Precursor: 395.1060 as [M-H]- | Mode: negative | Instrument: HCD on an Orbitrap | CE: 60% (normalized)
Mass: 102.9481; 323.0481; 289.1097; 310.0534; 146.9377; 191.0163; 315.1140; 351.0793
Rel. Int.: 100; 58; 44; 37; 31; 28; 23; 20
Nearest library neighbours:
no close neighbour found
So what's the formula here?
C21H20N2O4S
Peak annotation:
351.0793 C19H15N2O3S-; 323.0481 C17H11N2O3S-; 310.0534 C17H12NO3S-; 191.0163 C10H7O2S-
Compound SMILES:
COc1cc(NS(=O)(=O)c2ccc3ccccc3c2)ccc1N1CCCC1=O
